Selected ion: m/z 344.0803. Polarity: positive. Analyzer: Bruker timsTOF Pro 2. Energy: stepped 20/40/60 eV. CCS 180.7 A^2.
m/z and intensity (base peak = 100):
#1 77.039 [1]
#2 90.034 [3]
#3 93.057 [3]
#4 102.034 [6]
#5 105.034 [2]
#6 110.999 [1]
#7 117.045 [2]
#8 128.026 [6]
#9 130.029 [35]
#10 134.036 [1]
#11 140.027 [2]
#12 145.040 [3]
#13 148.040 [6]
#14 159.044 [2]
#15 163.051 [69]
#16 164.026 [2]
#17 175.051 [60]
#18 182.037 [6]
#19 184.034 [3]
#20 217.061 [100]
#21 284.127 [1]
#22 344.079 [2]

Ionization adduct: [M+H]+. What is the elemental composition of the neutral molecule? C17H14ClN3O3. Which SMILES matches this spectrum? O=C(CCn1[nH]c(=O)c2ccccc2c1=O)Nc1cccc(Cl)c1.
